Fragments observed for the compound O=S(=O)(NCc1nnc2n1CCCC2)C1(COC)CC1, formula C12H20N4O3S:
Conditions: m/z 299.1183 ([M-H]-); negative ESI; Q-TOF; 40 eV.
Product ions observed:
122.0712(100)(C6H8N3-)  215.0614(69)(C7H11N4O2S-)  158.0725(18)  145.0390(14)  197.0508(13)(C7H9N4OS-)  161.0814(10)
